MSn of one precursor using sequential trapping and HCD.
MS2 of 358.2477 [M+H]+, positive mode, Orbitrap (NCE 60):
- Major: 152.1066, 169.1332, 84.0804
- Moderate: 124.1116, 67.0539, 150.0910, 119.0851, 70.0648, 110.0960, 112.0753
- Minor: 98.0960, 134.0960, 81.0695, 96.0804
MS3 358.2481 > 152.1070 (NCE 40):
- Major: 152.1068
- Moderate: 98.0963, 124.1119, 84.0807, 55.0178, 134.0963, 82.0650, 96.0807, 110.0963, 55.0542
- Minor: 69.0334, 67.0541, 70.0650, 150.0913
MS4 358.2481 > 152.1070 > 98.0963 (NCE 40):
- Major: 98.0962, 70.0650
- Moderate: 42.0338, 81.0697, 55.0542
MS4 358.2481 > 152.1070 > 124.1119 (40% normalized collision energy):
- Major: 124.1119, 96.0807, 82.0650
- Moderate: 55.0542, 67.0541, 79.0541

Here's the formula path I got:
C21H32N3O2+ -(C12H18N2O)-> C9H14NO+ -(C3H2O)-> C6H12N+
C21H32N3O2+ -(C12H18N2O)-> C9H14NO+ -(CO)-> C8H14N+
1. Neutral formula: C21H31N3O2
2. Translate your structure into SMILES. Cc1cc(C)cc(CC(C)NC(=O)N2CCCCC2C2CNC(=O)C2)c1
3. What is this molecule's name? N-[1-(3,5-dimethylphenyl)propan-2-yl]-2-(5-oxopyrrolidin-3-yl)piperidine-1-carboxamide
